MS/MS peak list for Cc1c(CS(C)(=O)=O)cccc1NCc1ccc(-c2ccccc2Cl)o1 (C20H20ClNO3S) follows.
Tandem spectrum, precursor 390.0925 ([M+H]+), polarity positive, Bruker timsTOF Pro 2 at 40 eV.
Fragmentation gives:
- intense (over 30%): 116.0623 [C9H8+], 183.0812 [C13H11O+], 198.0928 [C13H12NO+], 267.0788, 295.0847
- moderate (5 to 30%): 103.0547 [C8H7+], 133.0922, 136.0957, 172.1159, 173.1171, 242.0966 [C18H12N+], 257.1215, 264.0989, 266.0310
